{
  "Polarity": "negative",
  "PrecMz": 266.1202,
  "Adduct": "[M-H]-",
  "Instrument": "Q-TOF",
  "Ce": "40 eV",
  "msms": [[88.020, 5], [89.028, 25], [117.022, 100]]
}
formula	C14H18FNO3
groups	carboxylic acid; amide; benzene ring; aryl fluoride
smiles	CCC(C)(CC)NC(=O)c1ccc(C(=O)O)cc1F
